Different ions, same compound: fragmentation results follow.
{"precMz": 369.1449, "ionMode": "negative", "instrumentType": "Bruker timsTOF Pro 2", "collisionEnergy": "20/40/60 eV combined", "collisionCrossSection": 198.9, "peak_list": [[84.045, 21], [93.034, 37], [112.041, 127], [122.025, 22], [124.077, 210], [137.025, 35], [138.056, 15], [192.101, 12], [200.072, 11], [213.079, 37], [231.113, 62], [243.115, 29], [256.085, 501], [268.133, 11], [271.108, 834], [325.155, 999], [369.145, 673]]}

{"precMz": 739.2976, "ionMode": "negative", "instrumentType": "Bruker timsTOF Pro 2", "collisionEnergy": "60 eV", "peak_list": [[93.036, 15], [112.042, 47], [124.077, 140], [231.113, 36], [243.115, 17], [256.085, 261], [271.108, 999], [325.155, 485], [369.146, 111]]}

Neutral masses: 370.1522 from 369.1449 as [M-H]-; 370.1524 from 739.2976 as [2M-H]-.
- Which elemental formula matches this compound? C20H22N2O5
- Major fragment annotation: from the [M-H]- precursor, 325.155 C19H21N2O3-, 256.085 C14H12N2O3-, 231.113 C13H15N2O2-, 124.077 C7H10NO-, 112.041 C5H6NO2-
- Give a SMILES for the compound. Cc1oc(CN(C)C(=O)C2CC(=O)N(Cc3ccccc3)C2)cc1C(=O)O
